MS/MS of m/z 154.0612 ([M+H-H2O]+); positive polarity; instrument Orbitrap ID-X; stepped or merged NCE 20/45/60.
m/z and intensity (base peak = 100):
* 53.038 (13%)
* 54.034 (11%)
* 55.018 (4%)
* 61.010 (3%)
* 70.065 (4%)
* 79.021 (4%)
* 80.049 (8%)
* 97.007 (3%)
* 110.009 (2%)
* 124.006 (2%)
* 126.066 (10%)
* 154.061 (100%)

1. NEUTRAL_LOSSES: CO (carbon monoxide) to 126.066
2. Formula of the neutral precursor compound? C6H9N3O3
3. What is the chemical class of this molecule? Carboxylic acids and derivatives / Amino acids, peptides, and analogues
4. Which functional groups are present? carboxylic acid, ketone, primary amine
5. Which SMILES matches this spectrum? [N-]=[N+]=CC(=O)CCC(N)C(=O)O
6. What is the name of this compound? (2S)-2-amino-6-diazo-5-oxohexanoic acid
